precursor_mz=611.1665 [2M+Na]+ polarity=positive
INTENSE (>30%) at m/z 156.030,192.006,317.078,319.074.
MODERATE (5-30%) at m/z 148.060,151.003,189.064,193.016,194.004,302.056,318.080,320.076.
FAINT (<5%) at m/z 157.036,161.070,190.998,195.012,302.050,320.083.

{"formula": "C13H15ClN4O2", "fragments": "189.064 C8H10N2NaO2+", "rdbe": "8", "smiles": "Cc1nn(C)c(C)c1OCC(=O)Nc1ncccc1Cl", "name": "N-(3-chloropyridin-2-yl)-2-[(1,3,5-trimethyl-1H-pyrazol-4-yl)oxy]acetamide", "instrument": "Bruker timsTOF Pro 2", "collision_energy": "40 eV", "ccs": "257.5"}
